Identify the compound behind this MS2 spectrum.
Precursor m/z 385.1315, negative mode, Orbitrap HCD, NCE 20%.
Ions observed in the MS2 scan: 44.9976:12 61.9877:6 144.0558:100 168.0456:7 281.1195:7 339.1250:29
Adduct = [M+HCOO]-
Neutral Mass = 340.1336
Formula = C18H17FN4O2
Rdbe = 12
Groups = amide; benzene ring; pyridine; pyrazole; aryl fluoride
Smiles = O=C(COc1ccc(F)cc1)NCCn1cc(-c2ccncc2)cn1
Name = 2-(4-fluorophenoxy)-N-{2-[4-(pyridin-4-yl)-1H-pyrazol-1-yl]ethyl}acetamide
